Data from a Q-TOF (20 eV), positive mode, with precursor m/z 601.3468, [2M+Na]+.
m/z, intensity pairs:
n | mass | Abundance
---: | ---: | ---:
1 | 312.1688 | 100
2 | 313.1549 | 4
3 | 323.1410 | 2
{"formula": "C16H23N3O2"}
